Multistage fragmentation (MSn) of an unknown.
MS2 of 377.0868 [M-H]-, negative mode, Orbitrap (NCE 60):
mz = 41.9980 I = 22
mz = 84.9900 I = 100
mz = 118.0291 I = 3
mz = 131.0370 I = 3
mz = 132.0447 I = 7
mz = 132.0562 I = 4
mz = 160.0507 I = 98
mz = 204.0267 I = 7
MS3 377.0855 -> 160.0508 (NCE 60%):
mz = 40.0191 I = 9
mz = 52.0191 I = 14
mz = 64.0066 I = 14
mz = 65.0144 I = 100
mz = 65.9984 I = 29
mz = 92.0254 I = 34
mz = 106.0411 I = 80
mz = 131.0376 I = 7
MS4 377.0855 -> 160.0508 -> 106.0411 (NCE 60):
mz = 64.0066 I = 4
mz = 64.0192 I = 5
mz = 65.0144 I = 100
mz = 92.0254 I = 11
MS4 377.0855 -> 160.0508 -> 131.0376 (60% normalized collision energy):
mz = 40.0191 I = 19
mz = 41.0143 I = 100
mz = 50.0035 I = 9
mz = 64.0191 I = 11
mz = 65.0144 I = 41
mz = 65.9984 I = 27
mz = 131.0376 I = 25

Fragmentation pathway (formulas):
C17H12F3N4O3- -(C9H6F3NO2)-> C8H6N3O- -(C3H2O)-> C5H4N3-
C17H12F3N4O3- -(C9H6F3NO2)-> C8H6N3O- -(HN2)-> C8H5NO-
Composition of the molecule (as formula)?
C17H13F3N4O3
Candidate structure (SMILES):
O=C(c1cccc(OC(F)(F)F)c1)N1CCc2nc3cc[nH]n3c(=O)c2C1
